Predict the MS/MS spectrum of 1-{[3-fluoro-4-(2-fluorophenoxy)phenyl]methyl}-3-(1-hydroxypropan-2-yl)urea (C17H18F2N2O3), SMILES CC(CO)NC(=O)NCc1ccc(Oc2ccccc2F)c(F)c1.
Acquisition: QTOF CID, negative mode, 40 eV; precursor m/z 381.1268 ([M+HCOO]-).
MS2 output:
MZ = [78.9842, 100.0416, 205.0484, 335.1320];
relInt = [19, 100, 30, 22];
label = ["", "C4H6NO2-", "C12H7F2O-", ""]
CCS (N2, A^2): 188.4
